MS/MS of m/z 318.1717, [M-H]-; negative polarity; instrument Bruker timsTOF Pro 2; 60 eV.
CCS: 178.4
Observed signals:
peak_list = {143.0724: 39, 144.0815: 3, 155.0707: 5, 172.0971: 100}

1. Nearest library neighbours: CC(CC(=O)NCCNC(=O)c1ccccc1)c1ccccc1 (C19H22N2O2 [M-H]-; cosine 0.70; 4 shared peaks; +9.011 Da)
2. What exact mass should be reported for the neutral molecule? 319.1784
3. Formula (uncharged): C18H25NO4
4. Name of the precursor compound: 3-[2-(3,4-dimethylphenyl)acetamido]-2-(oxan-4-yl)propanoic acid
5. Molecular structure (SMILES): Cc1ccc(CC(=O)NCC(C(=O)O)C2CCOCC2)cc1C
